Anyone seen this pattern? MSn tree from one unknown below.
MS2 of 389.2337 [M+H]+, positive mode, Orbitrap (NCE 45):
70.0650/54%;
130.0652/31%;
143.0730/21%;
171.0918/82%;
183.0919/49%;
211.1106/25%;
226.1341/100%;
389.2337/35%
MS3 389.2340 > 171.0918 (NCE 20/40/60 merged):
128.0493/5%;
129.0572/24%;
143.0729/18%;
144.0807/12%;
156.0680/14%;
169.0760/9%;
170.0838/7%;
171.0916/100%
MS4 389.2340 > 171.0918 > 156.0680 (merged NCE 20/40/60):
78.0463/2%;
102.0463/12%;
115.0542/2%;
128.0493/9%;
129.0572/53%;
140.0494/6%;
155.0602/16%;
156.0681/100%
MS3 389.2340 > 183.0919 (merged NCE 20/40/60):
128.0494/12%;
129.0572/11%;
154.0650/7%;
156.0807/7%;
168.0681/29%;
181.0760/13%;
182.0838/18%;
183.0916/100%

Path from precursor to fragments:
C24H29N4O+ -(C13H18N2O)-> C11H11N2+ -(CH3)-> C10H8N2+
C24H29N4O+ -(C12H18N2O)-> C12H11N2+
From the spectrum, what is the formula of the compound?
C24H28N4O
Which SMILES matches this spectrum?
Cc1cc(C)c(NC(=O)CN2CCN(c3ccnc4ccccc34)CC2)c(C)c1
